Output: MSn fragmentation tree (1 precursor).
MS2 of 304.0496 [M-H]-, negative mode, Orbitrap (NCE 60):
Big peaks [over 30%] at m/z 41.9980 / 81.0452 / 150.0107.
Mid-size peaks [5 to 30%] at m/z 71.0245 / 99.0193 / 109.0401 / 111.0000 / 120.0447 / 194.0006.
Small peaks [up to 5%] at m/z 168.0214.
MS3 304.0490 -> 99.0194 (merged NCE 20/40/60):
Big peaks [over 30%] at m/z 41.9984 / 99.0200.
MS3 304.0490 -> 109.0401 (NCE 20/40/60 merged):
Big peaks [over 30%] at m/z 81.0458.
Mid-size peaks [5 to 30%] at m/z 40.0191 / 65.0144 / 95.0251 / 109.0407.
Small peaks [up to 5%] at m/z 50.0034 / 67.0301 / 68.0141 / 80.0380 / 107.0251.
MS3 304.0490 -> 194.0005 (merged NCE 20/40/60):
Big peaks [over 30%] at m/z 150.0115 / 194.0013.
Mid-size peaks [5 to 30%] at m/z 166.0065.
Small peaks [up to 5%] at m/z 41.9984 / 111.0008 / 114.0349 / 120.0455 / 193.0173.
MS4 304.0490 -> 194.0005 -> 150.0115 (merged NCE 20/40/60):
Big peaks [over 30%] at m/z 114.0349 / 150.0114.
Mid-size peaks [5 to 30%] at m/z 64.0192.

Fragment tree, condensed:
C14H11ClN3O3- -(C11H8ClNO)-> C3H3N2O2-
C14H11ClN3O3- -(C9H6ClNO2)-> C5H5N2O-
C14H11ClN3O3- -(C5H6N2O)-> C9H5ClNO2- -(CO2)-> C8H5ClN-
formula: C14H12ClN3O3
smiles: O=C(CNC(=O)c1ccc(Cl)cc1)NN=Cc1ccoc1
